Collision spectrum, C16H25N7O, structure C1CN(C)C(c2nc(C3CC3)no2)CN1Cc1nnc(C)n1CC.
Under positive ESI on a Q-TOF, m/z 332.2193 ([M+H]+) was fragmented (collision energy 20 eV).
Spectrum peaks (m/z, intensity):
(111.093 24) (C6H11N2+)|(221.141 20) (C11H17N4O+)|(222.172 100) (C11H20N5+)|(332.220 18) (C16H26N7O+)
